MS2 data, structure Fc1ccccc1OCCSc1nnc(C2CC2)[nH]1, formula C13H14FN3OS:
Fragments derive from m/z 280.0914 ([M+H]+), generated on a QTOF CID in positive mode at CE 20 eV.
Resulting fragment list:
Peak	mass	abundance
1	280.0921	999
2	252.0603	33
3	170.0557	44
4	168.0598	816
5	142.0437	103
6	141.0360	68
7	140.0285	51
8	139.0557	85
Ion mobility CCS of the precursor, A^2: 160.1
